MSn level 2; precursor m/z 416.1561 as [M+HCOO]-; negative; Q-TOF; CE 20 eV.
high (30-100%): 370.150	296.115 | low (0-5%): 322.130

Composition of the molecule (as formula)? C18H21N5O4
Substructures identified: alcohol; benzene ring; imidazole; pyrimidine
Name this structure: 2-(6-{[(1,3-dioxaindan-5-yl)methyl](ethyl)amino}-9H-purin-9-yl)propane-1,3-diol
SMILES: CCN(Cc1ccc2c(c1)OCO2)c1ncnc2c1ncn2C(CO)CO
